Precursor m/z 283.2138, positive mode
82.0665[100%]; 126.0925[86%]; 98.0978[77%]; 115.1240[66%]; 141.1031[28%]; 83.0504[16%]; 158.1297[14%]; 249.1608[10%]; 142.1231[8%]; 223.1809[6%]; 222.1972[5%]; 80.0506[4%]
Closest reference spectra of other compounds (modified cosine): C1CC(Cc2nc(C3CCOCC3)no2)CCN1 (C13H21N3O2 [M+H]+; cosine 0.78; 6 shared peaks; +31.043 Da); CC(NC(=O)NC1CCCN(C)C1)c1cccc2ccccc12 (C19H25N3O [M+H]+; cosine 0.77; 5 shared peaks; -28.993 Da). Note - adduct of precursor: [M+H]+. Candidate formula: C14H26N4O2. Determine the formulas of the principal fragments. 249.1608 C14H21N2O2+; 158.1297 C7H16N3O+; 141.1031 C7H13N2O+; 126.0925 C7H12NO+; 115.1240 C6H15N2+; 98.0978 C6H12N+; 83.0504 C5H7O+; 82.0665 C5H8N+. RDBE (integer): 4. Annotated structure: NC(=O)NCC1CCCCN1C(=O)CC1CCNCC1. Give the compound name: ({1-[2-(piperidin-4-yl)acetyl]piperidin-2-yl}methyl)urea. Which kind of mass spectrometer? Bruker timsTOF Pro 2. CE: 40 eV. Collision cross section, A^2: 163.6.
